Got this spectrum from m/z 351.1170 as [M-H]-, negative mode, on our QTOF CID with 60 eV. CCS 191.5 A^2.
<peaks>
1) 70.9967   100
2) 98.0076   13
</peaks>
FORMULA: C20H20N2O2S
PRECURSOR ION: C20H19N2O2S-
FRAGMENTS: 98.0076 C4H4NS-
SMILES: c1(C(=O)NCCc2ccc(OCc3ccccc3)cc2)scnc1C
